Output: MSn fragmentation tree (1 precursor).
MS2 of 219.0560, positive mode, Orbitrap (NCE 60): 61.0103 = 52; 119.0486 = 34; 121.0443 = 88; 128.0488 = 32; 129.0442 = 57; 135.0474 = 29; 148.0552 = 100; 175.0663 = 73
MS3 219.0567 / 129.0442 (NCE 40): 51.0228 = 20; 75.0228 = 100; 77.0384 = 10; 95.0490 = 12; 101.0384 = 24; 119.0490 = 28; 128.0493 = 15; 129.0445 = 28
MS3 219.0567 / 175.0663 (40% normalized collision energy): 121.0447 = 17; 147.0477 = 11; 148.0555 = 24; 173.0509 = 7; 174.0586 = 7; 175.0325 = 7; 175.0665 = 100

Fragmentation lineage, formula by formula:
C11H8FN2O2+, minus CO2 gives C10H8FN2+
adduct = [M+H]+
formula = C11H7FN2O2
smiles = O=C(O)c1ccc(-c2cncnc2)cc1F
name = 2-fluoro-4-(pyrimidin-5-yl)benzoic acid
